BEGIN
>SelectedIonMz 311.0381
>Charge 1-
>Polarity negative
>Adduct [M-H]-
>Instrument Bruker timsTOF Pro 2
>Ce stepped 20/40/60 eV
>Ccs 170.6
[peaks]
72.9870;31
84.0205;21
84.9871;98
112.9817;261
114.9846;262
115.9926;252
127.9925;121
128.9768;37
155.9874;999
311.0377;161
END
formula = C12H13ClN4O2S
smiles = CN(Cc1ccc(Cl)cc1)C(=O)CSc1n[nH]c(=O)[nH]1
name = N-[(4-chlorophenyl)methyl]-N-methyl-2-[(5-oxo-4,5-dihydro-1H-1,2,4-triazol-3-yl)sulfanyl]acetamide
